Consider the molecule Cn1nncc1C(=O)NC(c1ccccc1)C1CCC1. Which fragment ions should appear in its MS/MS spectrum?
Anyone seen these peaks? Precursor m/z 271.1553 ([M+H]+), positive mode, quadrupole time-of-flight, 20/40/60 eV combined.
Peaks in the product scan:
84.056, 0.27
91.055, 0.29
127.062, 0.62
271.156, 1.00
